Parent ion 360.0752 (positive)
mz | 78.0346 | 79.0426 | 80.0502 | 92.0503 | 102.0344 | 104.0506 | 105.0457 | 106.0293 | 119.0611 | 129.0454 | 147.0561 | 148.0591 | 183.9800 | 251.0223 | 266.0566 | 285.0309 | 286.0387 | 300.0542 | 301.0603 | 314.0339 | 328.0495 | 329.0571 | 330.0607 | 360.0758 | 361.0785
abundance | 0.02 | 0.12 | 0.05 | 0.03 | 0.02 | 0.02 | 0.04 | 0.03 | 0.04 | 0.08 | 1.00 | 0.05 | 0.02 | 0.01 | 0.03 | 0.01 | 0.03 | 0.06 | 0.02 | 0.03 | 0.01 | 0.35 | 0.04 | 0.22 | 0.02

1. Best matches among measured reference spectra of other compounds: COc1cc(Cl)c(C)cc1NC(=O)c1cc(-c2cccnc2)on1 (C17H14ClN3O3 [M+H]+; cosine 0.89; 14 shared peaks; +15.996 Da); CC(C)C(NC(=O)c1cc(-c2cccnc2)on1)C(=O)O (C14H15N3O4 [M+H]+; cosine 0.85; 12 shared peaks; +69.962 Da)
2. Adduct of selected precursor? [M+H]+
3. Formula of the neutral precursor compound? C17H14ClN3O4
4. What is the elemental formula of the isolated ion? C17H15ClN3O4+
5. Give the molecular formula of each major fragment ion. 329.0571 C16H12ClN3O3+; 300.0542 C15H11ClN3O2+; 286.0387 C14H9ClN3O2+; 147.0561 C8H7N2O+; 129.0454 C8H5N2+; 119.0611 C7H7N2+; 80.0502 C5H6N+; 79.0426 C5H5N+
6. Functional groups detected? amide; methoxy; benzene ring; pyridine; aryl chloride
7. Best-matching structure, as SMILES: COc1cc(NC(=O)c2cc(-c3cccnc3)on2)c(OC)cc1Cl
8. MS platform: Bruker timsTOF Pro 2
9. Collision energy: 20/40/60 eV combined
10. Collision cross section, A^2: 200.0
